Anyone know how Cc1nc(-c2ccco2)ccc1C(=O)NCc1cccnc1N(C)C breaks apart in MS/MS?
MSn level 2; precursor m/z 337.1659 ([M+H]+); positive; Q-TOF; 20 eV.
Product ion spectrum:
- DOMINANT (> 30 %): 123.092 [C7H11N2+], 135.092 [C8H11N2+], 186.056 [C11H8NO2+], 337.166 [C19H21N4O2+]
- INTERMEDIATE (5–30 %): 215.081 [C12H11N2O2+]
Collision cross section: 184.9
